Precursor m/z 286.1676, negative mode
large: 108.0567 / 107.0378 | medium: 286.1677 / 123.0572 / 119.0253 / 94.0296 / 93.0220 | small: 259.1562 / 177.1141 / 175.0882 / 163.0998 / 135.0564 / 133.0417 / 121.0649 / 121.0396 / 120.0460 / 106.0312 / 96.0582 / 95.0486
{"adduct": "[M-H]-", "neutral_mass": "287.1746", "candidate_formulas": "C7H23ClFN9 (-0.1 ppm), C15H21N5O (+0.9 ppm), C13H26N3O2P (-4.8 ppm), C14H26ClN3O (-5.4 ppm), C10H21F4N5 (+5.5 ppm); 9 CHNOPSFCl formulas within 10 ppm", "formula": "C15H21N5O", "precursor_ion": "C15H20N5O-", "fragments": "119.0253 C6H3N2O-; 108.0567 C5H6N3-; 107.0378 C4H3N4-", "name": "4-methoxy-2-{[2-(5-methyl-1H-1,2,4-triazol-3-yl)piperidin-1-yl]methyl}pyridine", "smiles": "c1(OC)ccnc(CN2CCCCC2c2n[nH]c(C)n2)c1", "instrument": "Bruker timsTOF Pro 2", "collision_energy": "40 eV", "ccs": "169.1"}
